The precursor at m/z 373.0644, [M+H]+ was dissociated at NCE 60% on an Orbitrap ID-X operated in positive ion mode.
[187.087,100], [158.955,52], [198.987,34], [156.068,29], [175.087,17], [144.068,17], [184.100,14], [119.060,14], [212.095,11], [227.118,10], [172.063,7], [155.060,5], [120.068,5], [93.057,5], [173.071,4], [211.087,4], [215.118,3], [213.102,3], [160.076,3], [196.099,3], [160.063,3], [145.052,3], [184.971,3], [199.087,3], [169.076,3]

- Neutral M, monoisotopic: 372.0586
- Assigned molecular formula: C17H17BrN4O
- Peak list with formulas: 198.987 C7H8BrN2+, 187.087 C11H11N2O+, 158.955 C4H4BrN2+
- Present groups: methoxy; benzene ring; pyridine; pyrazole; aryl bromide
- State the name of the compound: 4-{3-[(4-bromo-1H-pyrazol-1-yl)methyl]azetidin-1-yl}-6-methoxyquinoline
- Give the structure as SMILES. COc1ccc2nccc(N3CC(Cn4cc(Br)cn4)C3)c2c1
